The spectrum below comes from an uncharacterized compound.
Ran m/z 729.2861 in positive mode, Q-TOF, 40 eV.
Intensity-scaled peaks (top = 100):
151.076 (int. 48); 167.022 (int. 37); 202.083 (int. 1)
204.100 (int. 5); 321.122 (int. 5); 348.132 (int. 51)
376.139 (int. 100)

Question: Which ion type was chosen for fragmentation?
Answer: [2M+Na]+
Question: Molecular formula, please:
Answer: C18H19N5O3
Question: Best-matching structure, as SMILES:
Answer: COc1ccc(CN(C)C(=O)c2ccccc2-n2cnnn2)c(OC)c1
